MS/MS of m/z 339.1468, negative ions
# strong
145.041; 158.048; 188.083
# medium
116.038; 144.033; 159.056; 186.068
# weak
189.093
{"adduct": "[M-H]-", "formula": "C18H20N4O3", "rdbe": "11", "smiles": "CN(Cc1nc2ccccc2c(=O)[nH]1)C(=O)C1CC(=O)N(C2CC2)C1", "instrument": "Bruker timsTOF Pro 2", "collision_energy": "60 eV", "ccs": "182.4"}
